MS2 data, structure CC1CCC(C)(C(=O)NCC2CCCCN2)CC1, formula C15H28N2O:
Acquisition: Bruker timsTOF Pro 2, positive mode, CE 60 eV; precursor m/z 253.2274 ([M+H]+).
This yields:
intense: 98.0973 [C6H12N+], 69.0716 [C5H9+], 79.0558 [C6H7+]
moderate: 111.1174 [C8H15+], 81.0705 [C6H9+], 77.0397 [C6H5+], 83.0880
faint: 84.0826 [C5H10N+]
